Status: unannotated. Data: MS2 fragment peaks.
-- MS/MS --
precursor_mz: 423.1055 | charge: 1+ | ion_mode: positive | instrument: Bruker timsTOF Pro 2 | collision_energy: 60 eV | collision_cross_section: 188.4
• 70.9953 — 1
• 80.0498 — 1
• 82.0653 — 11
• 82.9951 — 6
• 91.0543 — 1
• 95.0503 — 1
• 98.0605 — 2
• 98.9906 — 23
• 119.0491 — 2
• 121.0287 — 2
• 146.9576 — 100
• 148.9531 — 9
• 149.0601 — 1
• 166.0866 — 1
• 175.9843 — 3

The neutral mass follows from [M+H]+ as 423.1055 - 1.0073 = 422.0982 Da.
10 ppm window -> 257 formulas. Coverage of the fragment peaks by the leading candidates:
C12H19F5N6OS2 +0.1 ppm, 100%
C16H23FN2O6S2 +0.2 ppm, 100%
C20H18N6OS2 -0.3 ppm, 100%
C14H17F3N6O4S -0.4 ppm, 100%
C19H22N2O5S2 +2.9 ppm, 100%
Same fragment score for C19H22N2O5S2 and C20H18N6OS2; reported formula C19H22N2O5S2 (error +2.9 ppm, RDBE 10).
My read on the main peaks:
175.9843 C5H6NO2S2+, loss of C14H17NO3
146.9576 C4H3O2S2+, loss of C15H20N2O3
82.9951 C4H3S+, loss of C15H20N2O5S
82.0653 C5H8N+, loss of C14H15NO5S2
Cleaved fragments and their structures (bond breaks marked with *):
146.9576 *S(=O)(=O)c1cccs1
82.9951 *c1cccs1
82.0653 *C1CCN(*)CC1
The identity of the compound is O=C(NCC1COc2ccccc2O1)C1CCN(S(=O)(=O)c2cccs2)CC1, formula C19H22N2O5S2.
